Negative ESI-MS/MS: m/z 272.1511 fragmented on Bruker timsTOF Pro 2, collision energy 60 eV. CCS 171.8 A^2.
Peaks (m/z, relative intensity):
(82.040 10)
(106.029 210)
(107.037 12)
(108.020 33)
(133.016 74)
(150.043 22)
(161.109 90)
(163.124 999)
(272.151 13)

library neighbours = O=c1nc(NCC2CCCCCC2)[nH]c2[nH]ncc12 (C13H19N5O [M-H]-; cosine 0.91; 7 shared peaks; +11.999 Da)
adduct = [M-H]-
formula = C14H19N5O
fragments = 133.016 C5HN4O-
smiles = O=c1nc(NCC2CC3CCC2CC3)[nH]c2[nH]ncc12
name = 6-[({bicyclo[2.2.2]octan-2-yl}methyl)amino]-1H,4H,7H-pyrazolo[3,4-d]pyrimidin-4-one
